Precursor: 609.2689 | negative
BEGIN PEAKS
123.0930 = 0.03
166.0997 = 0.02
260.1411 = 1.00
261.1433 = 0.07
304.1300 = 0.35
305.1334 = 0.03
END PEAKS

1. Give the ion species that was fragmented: [2M-H]-
2. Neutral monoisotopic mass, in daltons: 305.1376
3. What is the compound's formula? C15H19N3O4
4. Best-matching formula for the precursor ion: C30H37N6O8-
5. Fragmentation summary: 304.1300 C15H18N3O4-, 260.1411 C14H18N3O2-, 123.0930 C7H11N2-
6. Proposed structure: Cc1cc(CNC(=O)c2cc(C(C)(C)C)n[nH]2)oc1C(=O)O
7. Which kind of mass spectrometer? Bruker timsTOF Pro 2
8. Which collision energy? 40 eV
9. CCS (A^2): 249.4
